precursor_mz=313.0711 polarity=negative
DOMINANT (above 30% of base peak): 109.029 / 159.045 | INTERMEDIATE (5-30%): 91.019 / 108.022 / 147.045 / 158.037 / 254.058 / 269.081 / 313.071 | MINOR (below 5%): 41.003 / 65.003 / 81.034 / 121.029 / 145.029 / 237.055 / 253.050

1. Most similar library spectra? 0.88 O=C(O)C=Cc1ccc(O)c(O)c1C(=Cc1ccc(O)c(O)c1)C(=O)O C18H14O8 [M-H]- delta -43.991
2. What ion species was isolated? [M-H]-
3. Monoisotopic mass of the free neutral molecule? 314.0790
4. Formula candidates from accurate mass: C12H15ClN4O4 (+0.6 ppm), C17H14O6 (-2.1 ppm), C8H16FN4O6P (-2.5 ppm), C18H18OS2 (-4.9 ppm); 35 CHNOPSFCl formulas within 5 ppm
5. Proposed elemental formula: C17H14O6
6. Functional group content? carboxylic acid, phenol, benzene ring
7. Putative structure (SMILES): O=C(O)C=Cc1ccc(O)c(O)c1C=Cc1ccc(O)c(O)c1
8. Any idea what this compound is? salvianolic acid F
9. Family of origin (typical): Lamiaceae
10. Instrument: Orbitrap ID-X, MSn scans merged into one pseudo-MS2
11. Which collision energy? stepped or merged NCE 20/30/40/60
